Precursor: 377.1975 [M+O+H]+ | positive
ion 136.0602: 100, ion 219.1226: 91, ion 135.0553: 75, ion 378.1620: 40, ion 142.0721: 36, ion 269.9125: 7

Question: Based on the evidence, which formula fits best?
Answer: C22H24N4O
Question: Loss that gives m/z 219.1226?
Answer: C11H10O
Question: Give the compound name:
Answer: 1-[(naphthalen-1-yl)methyl]-4-{4H,5H,6H-pyrrolo[1,2-b]pyrazole-3-carbonyl}piperazine
Question: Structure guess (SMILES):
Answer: O=C(c1cnn2c1CCC2)N1CCN(Cc2cccc3ccccc23)CC1
Question: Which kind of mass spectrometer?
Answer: Bruker timsTOF Pro 2
Question: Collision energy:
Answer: 20 eV
Question: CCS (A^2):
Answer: 198.0
